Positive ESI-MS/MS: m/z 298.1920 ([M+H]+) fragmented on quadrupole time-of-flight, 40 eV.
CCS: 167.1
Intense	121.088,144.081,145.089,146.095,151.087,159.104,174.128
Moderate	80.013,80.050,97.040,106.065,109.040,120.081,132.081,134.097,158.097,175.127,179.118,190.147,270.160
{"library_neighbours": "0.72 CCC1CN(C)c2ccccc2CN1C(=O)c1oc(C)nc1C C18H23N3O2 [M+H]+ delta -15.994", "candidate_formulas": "C10H25ClFN7 (+1.1 ppm), C18H23N3O (+2.1 ppm), C8H21F2N9O (+3.4 ppm), C14H29ClFNO2 (-7.9 ppm), C15H27N3OS (-9.3 ppm); 15 CHNOPSFCl formulas within 10 ppm", "formula": "C18H23N3O", "precursor_ion": "C18H24N3O+", "smiles": "CCC1CN(C)c2ccccc2CN1C(=O)C1(C#N)CCC1"}
